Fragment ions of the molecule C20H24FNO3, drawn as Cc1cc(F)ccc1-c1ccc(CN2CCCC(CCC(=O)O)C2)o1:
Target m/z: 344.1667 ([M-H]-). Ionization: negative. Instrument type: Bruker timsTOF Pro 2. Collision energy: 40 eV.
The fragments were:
High (> 30 %)	344.1692,300.1754,161.0399,156.1021,109.0463
Mid (5–30 %)	187.0569
Collision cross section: 188.5
